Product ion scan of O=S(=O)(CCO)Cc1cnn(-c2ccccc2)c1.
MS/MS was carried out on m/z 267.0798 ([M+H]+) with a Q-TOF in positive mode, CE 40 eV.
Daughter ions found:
ProductMz	RA %	Ion
77.0394	4	C6H5+
81.0448	6	C4H5N2+
104.0502	4
117.0574	3
128.0497	5	C9H6N+
129.0569	3
130.0658	100
156.0694	2
157.0769	61	C10H9N2+
158.0839	40	C10H10N2+
CCS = 160.6
